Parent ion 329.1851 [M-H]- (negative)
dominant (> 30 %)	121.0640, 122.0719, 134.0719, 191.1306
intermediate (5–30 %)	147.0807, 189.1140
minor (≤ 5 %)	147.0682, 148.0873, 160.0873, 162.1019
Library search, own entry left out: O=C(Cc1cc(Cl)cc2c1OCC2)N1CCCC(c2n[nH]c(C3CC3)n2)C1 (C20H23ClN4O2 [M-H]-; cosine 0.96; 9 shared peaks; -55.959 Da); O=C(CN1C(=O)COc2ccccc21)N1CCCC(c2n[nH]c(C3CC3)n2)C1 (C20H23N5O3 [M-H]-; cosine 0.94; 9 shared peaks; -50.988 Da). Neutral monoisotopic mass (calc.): 330.1917. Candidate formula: C15H22N8O. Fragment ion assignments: 191.1306 C10H15N4-; 189.1140 C10H13N4-; 160.0873 C9H10N3-; 148.0873 C8H10N3-; 134.0719 C7H8N3-; 122.0719 C6H8N3-. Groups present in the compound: urea; piperidine. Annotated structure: Cn1cnc(CNC(=O)N2CCCC(c3n[nH]c(C4CC4)n3)C2)n1. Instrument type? Bruker timsTOF Pro 2. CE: 60 eV. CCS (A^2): 176.4.
